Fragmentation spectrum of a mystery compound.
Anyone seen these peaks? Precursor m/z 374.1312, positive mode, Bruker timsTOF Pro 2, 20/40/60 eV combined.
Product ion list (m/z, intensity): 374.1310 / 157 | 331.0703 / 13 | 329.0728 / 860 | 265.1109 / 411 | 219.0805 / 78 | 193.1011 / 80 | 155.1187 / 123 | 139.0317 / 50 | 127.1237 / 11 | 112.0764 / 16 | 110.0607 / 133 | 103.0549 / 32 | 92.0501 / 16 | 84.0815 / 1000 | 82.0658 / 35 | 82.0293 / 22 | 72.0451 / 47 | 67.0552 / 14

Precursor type [M+H]+; M(neutral) = 374.1312 - 1.0073 = 373.1239 Da.
My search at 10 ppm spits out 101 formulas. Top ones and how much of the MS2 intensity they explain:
C19H17F2N3O3 +0.3 ppm, 100%
C14H23N5O3S2 -0.8 ppm, 100%
C9H15F4N9O3 +1.4 ppm, 100%
C15H16FN9S +1.6 ppm, 100%
C16H24ClN3O3S +3.3 ppm, 100%
Fragment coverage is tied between C16H24ClN3O3S and C19H17F2N3O3; the assignment is C16H24ClN3O3S (+3.3 ppm, RDBE 6).
So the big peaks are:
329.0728 C14H18ClN2O3S+, loss of dimethylamine or ethylamine (C2H7N)
265.1109 C14H18ClN2O+, loss of C2H7NO2S
155.1187 C8H15N2O+, loss of C8H10ClNO2S
139.0317 C8H8Cl+, loss of C8H17N3O3S
110.0607 C6H8NO+, loss of C10H17ClN2O2S
84.0815 C5H10N+, loss of C11H15ClN2O3S; tetrahydropyridinium (piperidine type)
72.0451 C3H6NO+, loss of C13H19ClN2O2S
Give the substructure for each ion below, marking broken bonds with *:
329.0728 *S(=O)(=O)C1CCCN(C(=O)NCCc2cccc(Cl)c2)C1
265.1109 *C1CCCN(C(=O)NCCc2cccc(Cl)c2)C1
155.1187 *CCNC(=O)N1CCCC(*)C1
139.0317 *CCc1cccc(Cl)c1
Candidate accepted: C1CCN(C(=O)NCCc2cccc(Cl)c2)CC1S(=O)(=O)N(C)C, C16H24ClN3O3S.
